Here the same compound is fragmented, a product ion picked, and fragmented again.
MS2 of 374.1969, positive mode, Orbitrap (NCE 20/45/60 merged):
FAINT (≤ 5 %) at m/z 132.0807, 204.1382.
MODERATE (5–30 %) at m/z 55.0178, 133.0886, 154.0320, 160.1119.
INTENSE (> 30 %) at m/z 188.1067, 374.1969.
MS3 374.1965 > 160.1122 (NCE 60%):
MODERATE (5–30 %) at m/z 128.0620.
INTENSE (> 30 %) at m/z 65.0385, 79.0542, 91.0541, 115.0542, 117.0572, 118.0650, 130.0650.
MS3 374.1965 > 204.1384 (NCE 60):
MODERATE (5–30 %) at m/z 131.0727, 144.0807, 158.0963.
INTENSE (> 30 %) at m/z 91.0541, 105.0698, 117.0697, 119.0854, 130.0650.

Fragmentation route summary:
C22H24N5O+ -(C11H10N4O)-> C11H14N+
ADDUCT: [M+H]+
FORMULA: C22H23N5O
SMILES: Cc1nc(NCc2cccc(N3CCCCC3=O)c2)cc(-c2ccccn2)n1
